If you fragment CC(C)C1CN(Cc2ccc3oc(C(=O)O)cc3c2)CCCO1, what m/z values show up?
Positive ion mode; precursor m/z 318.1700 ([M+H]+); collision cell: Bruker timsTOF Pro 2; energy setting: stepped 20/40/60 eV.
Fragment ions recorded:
175.039	100	C10H7O3+
318.171	20	C18H24NO4+
131.050	14	C9H7O+
157.029	7	C10H5O2+
77.039	5	C6H5+
103.055	3	C8H7+
129.034	3	C9H5O+
CCS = 181.0
